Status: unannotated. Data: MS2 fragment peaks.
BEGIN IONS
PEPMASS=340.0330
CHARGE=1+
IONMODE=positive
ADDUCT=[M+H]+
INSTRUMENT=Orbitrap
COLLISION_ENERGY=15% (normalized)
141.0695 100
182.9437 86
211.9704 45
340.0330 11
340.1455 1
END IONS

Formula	C18H14BrNO
Smiles	O=C(NCc1cccc2ccccc12)c1ccccc1Br
Name	2-Bromo-N-(1-naphthylmethyl)benzamide
